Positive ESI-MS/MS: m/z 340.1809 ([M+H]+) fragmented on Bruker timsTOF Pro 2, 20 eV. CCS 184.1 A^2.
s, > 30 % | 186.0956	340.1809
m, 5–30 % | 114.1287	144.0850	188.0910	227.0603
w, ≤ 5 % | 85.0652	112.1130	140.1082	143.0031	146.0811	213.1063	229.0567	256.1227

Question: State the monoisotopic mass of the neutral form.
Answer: 339.1729
Question: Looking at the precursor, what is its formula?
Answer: C15H26N5O2S+
Question: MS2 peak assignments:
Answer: 256.1227 C10H18N5OS+, 227.0603 C8H11N4O2S+, 186.0956 C9H16NOS+, 144.0850 C7H14NS+, 143.0031 C3H3N4OS+, 114.1287 C7H16N+
Question: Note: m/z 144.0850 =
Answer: C7H14NS+
Question: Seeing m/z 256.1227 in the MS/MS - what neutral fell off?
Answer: C5H8O
Question: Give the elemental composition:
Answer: C15H25N5O2S
Question: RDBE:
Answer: 6
Question: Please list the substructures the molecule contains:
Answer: amide; thioether; piperidine
Question: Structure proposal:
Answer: CC1CCCC(C)N1C(=O)CSc1nnnn1C1CCOCC1
